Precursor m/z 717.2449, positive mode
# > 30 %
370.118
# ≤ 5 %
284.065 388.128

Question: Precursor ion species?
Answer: [2M+Na]+
Question: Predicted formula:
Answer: C17H18FN3O4
Question: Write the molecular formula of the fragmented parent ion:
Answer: C34H36F2N6NaO8+
Question: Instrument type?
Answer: Bruker timsTOF Pro 2
Question: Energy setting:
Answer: 20/40/60 eV combined
Question: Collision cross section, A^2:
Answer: 281.5
